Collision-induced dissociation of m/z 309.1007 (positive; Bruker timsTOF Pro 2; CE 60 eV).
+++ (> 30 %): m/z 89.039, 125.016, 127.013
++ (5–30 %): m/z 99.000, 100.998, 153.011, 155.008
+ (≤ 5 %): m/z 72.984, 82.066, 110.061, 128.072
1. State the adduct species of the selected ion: [M+H]+
2. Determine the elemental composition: C15H17ClN2O3
3. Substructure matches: amide; lactam; alcohol; benzene ring; aryl chloride
4. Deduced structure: Cc1ccc(C(=O)N2CC3(CC(O)CNC3=O)C2)cc1Cl
5. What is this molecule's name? 2-(3-chloro-4-methylbenzoyl)-8-hydroxy-2,6-diazaspiro[3.5]nonan-5-one
